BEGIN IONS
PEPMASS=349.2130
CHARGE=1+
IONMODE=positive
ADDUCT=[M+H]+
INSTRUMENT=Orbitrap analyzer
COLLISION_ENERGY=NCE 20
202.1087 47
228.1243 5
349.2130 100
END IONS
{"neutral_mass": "348.2062", "fragments": "228.1243 C12H14N5+; 202.1087 C10H12N5+", "formula": "C20H24N6", "rdbe": "12", "groups": "aniline nitrogen; benzene ring; piperazine; pyrazole; pyrimidine", "smiles": "Cc1cnn(-c2cc(N3CCN(c4cccc(C)c4C)CC3)ncn2)c1"}
